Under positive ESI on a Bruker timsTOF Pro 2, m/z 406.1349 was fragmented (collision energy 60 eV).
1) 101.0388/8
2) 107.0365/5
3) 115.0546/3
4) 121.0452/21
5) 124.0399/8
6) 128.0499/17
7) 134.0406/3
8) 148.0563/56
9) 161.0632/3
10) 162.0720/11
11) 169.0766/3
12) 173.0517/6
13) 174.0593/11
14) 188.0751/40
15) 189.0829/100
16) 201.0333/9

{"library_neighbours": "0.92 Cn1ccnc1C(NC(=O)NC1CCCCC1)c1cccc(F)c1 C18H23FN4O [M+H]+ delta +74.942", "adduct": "[M+H]+", "formula": "C18H20FN5O3S", "fragments": "189.0829 C11H10FN2+, 173.0517 C10H6FN2+, 169.0766 C11H9N2+, 134.0406 C8H5FN+", "smiles": "CNS(=O)(=O)c1cc(C(=O)NC(c2cccc(F)c2)c2nccn2C)n(C)c1", "name": "N-[(3-fluorophenyl)(1-methyl-1H-imidazol-2-yl)methyl]-1-methyl-4-(methylsulfamoyl)-1H-pyrrole-2-carboxamide"}
